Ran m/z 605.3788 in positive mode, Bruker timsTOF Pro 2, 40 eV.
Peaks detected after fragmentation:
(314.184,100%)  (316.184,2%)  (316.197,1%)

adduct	[2M+Na]+
formula	C16H25N3O2
